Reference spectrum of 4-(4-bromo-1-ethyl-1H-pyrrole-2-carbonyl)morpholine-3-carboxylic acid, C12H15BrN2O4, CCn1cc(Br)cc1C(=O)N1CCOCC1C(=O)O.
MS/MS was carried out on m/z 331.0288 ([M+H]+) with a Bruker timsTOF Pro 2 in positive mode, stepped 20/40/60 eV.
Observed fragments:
Ion m/z: 199.971 171.940 143.945 93.058 171.976 92.934 181.961
Int.: 100 13 11 6 3 2 2
ann: [C7H7BrNO+] [C5H3BrNO+] [C4H3BrN+] [C6H7N+] [C6H7BrN+] - [C7H5BrN+]
CCS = 164.3
